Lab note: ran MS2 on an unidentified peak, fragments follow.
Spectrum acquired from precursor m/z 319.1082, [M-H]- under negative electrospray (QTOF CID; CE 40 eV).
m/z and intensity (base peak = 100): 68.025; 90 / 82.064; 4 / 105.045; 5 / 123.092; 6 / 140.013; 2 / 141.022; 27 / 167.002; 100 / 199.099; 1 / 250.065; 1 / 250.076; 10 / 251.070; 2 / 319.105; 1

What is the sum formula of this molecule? C14H17ClN6O. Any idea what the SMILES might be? Cc1nccc(NC(=O)N2CCCC(n3ccnn3)C2)c1Cl. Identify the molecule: N-(3-chloro-2-methylpyridin-4-yl)-3-(1H-1,2,3-triazol-1-yl)piperidine-1-carboxamide.
